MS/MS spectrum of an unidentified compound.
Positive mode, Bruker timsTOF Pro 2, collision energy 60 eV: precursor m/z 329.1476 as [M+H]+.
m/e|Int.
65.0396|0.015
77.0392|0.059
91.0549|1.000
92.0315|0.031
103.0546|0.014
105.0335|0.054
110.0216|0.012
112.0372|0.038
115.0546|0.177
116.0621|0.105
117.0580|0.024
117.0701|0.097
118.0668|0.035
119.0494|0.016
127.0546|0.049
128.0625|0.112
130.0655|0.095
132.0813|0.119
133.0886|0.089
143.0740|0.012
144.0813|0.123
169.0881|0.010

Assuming [M+H]+, what neutral mass results? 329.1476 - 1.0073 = 328.1403 Da.
Considering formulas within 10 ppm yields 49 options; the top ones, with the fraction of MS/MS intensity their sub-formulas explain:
C11H17FN8O3 -1.3 ppm, 100%
C16H19F3N2O2 +1.4 ppm, 100%
C14H16N8O2 +2.1 ppm, 100%
C12H21N6O3P -2.9 ppm, 100%
C11H20N8O2S -8.1 ppm, 100%
Fragment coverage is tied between C16H19F3N2O2 and C14H16N8O2; the assignment is C16H19F3N2O2 (+1.4 ppm, RDBE 7).
Sub-formulas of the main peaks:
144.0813 C10H10N+, loss of C6H10F3NO2
133.0886 C9H11N+, loss of C7H9F3NO2
132.0813 C9H10N+, loss of C7H10F3NO2
130.0655 C9H8N+, loss of C7H12F3NO2
128.0625 C10H8+, loss of C6H12F3N2O2
117.0701 C9H9+, loss of C7H11F3N2O2
116.0621 C9H8+, loss of C7H12F3N2O2
115.0546 C9H7+, loss of C7H13F3N2O2
105.0335 C7H5O+, loss of C9H15F3N2O
All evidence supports C16H19F3N2O2 with the connectivity O=C1C(NC2CCOC2c2ccccc2)CCN1CC(F)(F)F.
